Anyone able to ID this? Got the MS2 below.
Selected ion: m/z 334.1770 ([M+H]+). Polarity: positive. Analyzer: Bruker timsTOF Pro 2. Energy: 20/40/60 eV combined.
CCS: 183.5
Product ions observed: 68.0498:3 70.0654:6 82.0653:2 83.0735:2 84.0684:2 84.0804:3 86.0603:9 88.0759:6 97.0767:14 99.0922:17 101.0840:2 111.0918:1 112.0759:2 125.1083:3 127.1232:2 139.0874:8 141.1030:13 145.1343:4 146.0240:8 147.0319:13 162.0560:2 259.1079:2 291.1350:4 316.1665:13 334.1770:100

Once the [M+H]+ adduct is accounted for, M = 334.1770 - 1.0073 = 333.1697 Da.
Candidates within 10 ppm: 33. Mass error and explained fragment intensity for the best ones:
C17H23N3O4 +2.6 ppm, 100%
C12H24ClN7O2 +5.2 ppm, 93%
C11H24N7O3P +5.7 ppm, 93%
best_formula=C17H23N3O4 ppm_error=+2.6 rdbe=8
Key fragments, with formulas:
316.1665 C17H22N3O3+, loss of water (H2O)
147.0319 C8H5NO2+, loss of C9H19N2O2
141.1030 C7H13N2O+, loss of C10H11NO3
99.0922 C5H11N2+, loss of C12H13NO4
97.0767 C5H9N2+, loss of C12H15NO4
Answer: 4-{2-[4-(2-hydroxypropyl)piperazin-1-yl]-2-oxoethoxy}-3-methoxybenzonitrile; C17H23N3O4; COc1cc(C#N)ccc1OCC(=O)N1CCN(CC(C)O)CC1
